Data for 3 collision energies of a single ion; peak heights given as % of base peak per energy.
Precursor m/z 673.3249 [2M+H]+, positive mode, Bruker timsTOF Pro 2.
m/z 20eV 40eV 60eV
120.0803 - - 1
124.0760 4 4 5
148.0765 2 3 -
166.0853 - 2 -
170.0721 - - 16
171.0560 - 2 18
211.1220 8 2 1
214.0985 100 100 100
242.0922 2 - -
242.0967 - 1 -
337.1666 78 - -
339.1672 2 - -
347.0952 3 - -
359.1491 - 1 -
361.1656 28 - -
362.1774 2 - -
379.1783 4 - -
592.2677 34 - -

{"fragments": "337.1666 C19H21N4O2+; 214.0985 C12H12N3O+; 171.0560 C10H7N2O+; 170.0721 C10H8N3+", "formula": "C19H20N4O2", "smiles": "Cn1cccc1C1COCCN1C(=O)c1ccn(-c2ccccc2)n1", "name": "3-(1-methyl-1H-pyrrol-2-yl)-4-(1-phenyl-1H-pyrazole-3-carbonyl)morpholine"}
